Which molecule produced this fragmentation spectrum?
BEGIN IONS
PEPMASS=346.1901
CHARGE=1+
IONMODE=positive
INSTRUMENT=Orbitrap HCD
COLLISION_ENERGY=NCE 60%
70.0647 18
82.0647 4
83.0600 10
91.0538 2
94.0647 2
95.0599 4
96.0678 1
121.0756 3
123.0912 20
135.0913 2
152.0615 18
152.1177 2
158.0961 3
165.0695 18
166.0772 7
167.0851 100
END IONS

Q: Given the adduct [M+H]+, what is the neutral mass? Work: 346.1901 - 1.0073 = 345.1828 Da.
We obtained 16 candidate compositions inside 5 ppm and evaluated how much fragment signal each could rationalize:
C17H23F4N3 0.0 ppm, 45%
C15H20FN9 +0.7 ppm, 100%
C12H21F2N9O -2.6 ppm, 100%
C22H23N3O -3.7 ppm, 100%
Coverage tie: C22H23N3O and C15H20FN9. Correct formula C22H23N3O, mass error -3.7 ppm, RDBE 13.
Identify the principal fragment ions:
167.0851 C13H11+, loss of C9H13N3O
166.0772 C13H10+, loss of C9H14N3O
165.0695 C13H9+, loss of C9H15N3O
123.0912 C7H11N2+, loss of C15H13NO
83.0600 C4H7N2+, loss of C18H17NO
82.0647 C5H8N+, loss of C17H16N2O
70.0647 C4H8N+, loss of C18H16N2O
Here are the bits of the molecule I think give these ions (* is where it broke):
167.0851 *C(c1ccccc1)c1ccccc1
166.0772 *C(c1ccccc1)c1ccccc1
165.0695 *C(c1ccccc1)c1ccccc1
83.0600 *n1ccnc1C
The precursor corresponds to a C22H23N3O species with structure Cc1nccn1CC1CN(C(=O)C(c2ccccc2)c2ccccc2)C1.
